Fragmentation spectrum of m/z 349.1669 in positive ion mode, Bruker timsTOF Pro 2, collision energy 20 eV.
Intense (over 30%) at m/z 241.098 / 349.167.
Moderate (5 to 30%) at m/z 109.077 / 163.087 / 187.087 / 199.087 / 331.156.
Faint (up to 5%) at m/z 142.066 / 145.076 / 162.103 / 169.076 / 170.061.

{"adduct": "[M+H]+", "neutral_mass": "348.1586", "precursor_ion": "C20H21N4O2+", "fragments": "331.156 C20H19N4O+, 241.098 C14H13N2O2+, 199.087 C12H11N2O+", "neutral_losses": "H2O (water) to 331.156", "formula": "C20H20N4O2", "rdbe": "13", "groups": "amide; benzene ring; pyridine", "smiles": "Cc1cc(C(=O)NCCC(=O)NCc2ccccn2)nc2ccccc12"}
